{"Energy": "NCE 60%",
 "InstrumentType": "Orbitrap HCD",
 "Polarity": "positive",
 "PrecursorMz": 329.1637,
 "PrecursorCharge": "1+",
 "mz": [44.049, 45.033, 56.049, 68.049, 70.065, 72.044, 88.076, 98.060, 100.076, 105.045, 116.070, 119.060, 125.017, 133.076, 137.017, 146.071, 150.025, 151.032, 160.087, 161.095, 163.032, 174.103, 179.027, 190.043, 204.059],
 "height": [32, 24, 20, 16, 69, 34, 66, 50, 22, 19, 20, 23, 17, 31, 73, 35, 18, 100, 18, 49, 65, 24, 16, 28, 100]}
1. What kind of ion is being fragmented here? [M+H]+
2. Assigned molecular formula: C14H24N4O3S
3. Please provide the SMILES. CC(C)NS(=O)(=O)c1cnccc1N1CCN(CCO)CC1
4. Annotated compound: 4-[4-(2-hydroxyethyl)-1-piperazinyl]-N-isopropyl-3-pyridinesulfonamide
